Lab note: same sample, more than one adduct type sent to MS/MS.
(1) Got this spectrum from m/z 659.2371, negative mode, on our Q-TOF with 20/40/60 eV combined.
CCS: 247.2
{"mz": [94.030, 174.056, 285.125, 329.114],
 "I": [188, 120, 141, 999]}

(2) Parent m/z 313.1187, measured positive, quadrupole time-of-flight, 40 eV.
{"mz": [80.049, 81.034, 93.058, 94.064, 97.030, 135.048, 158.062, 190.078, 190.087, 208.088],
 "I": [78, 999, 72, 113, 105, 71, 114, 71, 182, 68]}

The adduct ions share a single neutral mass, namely 330.1222 from 659.2371 as [2M-H]-, 330.1220 from 313.1187 as [M+H-H2O]+.
1. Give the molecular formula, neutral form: C17H18N2O5
2. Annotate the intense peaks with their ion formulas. from the [M+H-H2O]+ precursor, 190.087 C11H12NO2+, 158.062 C10H8NO+, 97.030 C5H5O2+, 94.064 C6H8N+, 81.034 C5H5O+
3. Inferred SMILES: O=C(O)C1CCCN(C(=O)c2ccc(Cn3ccccc3=O)o2)C1
